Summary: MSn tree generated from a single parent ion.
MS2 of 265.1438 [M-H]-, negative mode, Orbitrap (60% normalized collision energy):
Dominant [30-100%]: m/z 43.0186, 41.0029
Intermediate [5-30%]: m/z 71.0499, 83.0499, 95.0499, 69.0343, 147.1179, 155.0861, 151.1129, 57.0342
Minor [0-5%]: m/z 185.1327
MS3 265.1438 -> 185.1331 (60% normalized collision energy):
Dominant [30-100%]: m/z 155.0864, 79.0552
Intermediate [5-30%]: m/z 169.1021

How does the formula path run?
C15H21O4- -(CH4O4)-> C14H17-
FORMULA	C15H22O4
CLASS	Organoheterocyclic compounds / Oxanes
SMILES	C=C(C(=O)O)C1CC2(C)C(O)CCC23OC1CC3C
